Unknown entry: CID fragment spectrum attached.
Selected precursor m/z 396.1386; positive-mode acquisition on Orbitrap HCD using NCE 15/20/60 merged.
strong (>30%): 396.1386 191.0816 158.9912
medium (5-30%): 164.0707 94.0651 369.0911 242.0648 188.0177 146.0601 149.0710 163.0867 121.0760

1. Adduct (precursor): [M+H]+
2. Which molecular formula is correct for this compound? C18H22FN3O4S
3. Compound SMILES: c1ccc(F)c(S(=O)(=O)N2CCC(c3nc(C(=O)N(C)C)c(C)o3)CC2)c1
4. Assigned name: 2-[1-(2-FLUOROBENZENESULFONYL)PIPERIDIN-4-YL]-N,N,5-TRIMETHYL-1,3-OXAZOLE-4-CARBOXAMIDE
